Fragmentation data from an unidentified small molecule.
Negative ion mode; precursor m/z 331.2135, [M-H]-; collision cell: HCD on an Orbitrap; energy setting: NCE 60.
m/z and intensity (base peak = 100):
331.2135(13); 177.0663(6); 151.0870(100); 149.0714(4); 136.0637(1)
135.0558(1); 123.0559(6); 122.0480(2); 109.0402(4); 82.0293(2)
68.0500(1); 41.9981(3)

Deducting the [M-H]- adduct from the precursor gives 331.2135 + 1.0073 = 332.2208 Da.
The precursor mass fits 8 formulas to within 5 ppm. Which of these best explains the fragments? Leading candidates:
C13H29ClN8 +1.2 ppm, 1%
C18H28N4O2 -1.4 ppm, 100%
C11H25FN10O +3.3 ppm, 95%
C15H29FN4O3 -4.8 ppm, 91%
On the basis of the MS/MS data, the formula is C18H28N4O2 (-1.4 ppm; 7 rings and double bonds).
Interpreting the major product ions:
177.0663 C9H9N2O2-, loss of C9H18N2
151.0870 C8H11N2O-, loss of C10H16N2O
149.0714 C8H9N2O-, loss of C10H18N2O
109.0402 C5H5N2O-, loss of C13H22N2O
41.9981 CNO-, loss of C17H27N3O; cyanate
Spectrum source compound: Cc1nc(C(C)C)[nH]c(=O)c1C(=O)NC1C2CCCC1CC(N)C2, C18H28N4O2.
